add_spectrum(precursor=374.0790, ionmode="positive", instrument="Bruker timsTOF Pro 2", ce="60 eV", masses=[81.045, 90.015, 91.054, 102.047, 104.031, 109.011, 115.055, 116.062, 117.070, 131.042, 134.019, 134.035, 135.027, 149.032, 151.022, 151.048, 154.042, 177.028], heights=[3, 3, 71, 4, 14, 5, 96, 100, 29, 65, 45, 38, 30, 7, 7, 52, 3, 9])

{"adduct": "[M+H]+", "neutral_mass": "373.0708", "fragments": "177.028 C6H4F3N2O+; 151.048 C5H6F3N2+; 149.032 C5H4F3N2+; 135.027 C8H7S+; 134.035 C6H4N3O+; 117.070 C9H9+; 115.055 C9H7+; 91.054 C7H7+", "diagnostic_ions": "91.054 = benzyl/tropylium", "formula": "C15H14F3N3O3S", "smiles": "Cn1ncc(C(F)(F)F)c1C(=O)NC1CCS(=O)(=O)c2ccccc21"}
